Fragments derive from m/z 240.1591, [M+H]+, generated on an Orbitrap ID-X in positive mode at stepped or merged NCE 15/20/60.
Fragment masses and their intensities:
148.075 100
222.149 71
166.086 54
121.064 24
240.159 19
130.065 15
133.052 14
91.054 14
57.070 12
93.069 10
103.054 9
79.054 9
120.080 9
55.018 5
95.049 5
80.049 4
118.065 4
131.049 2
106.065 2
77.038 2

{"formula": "C13H21NO3", "smiles": "C(O)c1cc(C(O)CNC(C)(C)C)ccc1O", "name": "Salbutamol"}
